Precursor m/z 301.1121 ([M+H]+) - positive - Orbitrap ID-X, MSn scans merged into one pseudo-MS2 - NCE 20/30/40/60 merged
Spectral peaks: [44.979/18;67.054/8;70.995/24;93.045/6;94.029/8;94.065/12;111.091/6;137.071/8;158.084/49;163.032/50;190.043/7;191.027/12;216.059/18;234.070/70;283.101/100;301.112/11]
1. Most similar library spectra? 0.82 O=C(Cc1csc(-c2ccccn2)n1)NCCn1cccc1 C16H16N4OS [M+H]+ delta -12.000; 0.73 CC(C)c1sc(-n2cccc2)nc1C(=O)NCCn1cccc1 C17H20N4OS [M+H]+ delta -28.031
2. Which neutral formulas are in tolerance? C9H15F3N4O4 (+0.9 ppm), C15H16N4OS (+1.1 ppm), C11H19ClF2N2O3 (-1.3 ppm), C11H21FO6S (+1.8 ppm), C20H13FN2 (-4.8 ppm); 20 CHNOPSFCl formulas within 5 ppm
3. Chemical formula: C15H16N4OS
4. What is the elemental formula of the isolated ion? C15H17N4OS+
5. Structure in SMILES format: N(CCn1cccc1)C(=O)Cc1csc(-n2cccc2)n1
6. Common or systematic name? N-[2-(1H-pyrrol-1-yl)ethyl]-2-[2-(1H-pyrrol-1-yl)-1,3-thiazol-4-yl]acetamide
